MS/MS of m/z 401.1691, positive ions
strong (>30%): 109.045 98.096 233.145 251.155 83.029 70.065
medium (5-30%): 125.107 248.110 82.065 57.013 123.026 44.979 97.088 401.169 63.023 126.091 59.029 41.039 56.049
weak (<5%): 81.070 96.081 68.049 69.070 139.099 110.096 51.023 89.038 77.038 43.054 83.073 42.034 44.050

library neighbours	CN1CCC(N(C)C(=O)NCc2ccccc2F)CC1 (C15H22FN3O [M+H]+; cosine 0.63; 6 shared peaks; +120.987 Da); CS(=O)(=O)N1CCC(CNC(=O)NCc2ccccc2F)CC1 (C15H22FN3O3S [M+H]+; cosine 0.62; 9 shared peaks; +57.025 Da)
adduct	[M+H]+
formula	C22H25FN2O2S
smiles	CC1(C(=O)NCc2cccc(F)c2)CCCN(C(=O)CSc2ccccc2)C1
name	N-[(3-FLUOROPHENYL)METHYL]-3-METHYL-1-[2-(PHENYLSULFANYL)ACETYL]PIPERIDINE-3-CARBOXAMIDE
instrument	Orbitrap ID-X, MSn scans merged into one pseudo-MS2
collision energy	stepped or merged NCE 20/30/40/60
